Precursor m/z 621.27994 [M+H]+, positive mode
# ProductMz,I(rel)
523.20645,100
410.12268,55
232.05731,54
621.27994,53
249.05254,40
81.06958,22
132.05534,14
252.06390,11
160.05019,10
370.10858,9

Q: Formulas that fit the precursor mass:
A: C33H35F3N6O3 (+0.6 ppm), C36H34F2N6O2 (+2.5 ppm), C31H35ClF2N10 (+3.9 ppm); 314 CHNOPSFCl formulas within 5 ppm
Q: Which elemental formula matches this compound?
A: C33H35F3N6O3
Q: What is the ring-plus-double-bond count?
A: 18
Q: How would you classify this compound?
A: Organoheterocyclic compounds / Benzimidazoles
Q: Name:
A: IRAK inhibitor 4
Q: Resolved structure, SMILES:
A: CC(C)CCNC(=O)c1ccc2c(c1)nc(Nc1n[nH]c3ccc(-c4ccccc4OC(F)(F)F)cc13)n2C1CCC(O)CC1
Q: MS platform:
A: Orbitrap ID-X, MSn scans merged into one pseudo-MS2
Q: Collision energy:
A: stepped or merged NCE 20/40/45/60
